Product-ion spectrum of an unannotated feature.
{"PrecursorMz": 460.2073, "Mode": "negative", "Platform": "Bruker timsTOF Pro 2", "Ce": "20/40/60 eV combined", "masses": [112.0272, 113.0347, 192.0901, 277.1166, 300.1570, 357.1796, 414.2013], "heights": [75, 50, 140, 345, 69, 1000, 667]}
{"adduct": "[M+HCOO]-", "formula": "C20H28F3N3O3", "rdbe": "7", "groups": "amide, pyridine, trifluoromethyl", "smiles": "n1(C)cc(C(=O)N(CC(=O)NC)CC2CCC(C(F)(F)F)CC2)cc(CC)c1=O"}
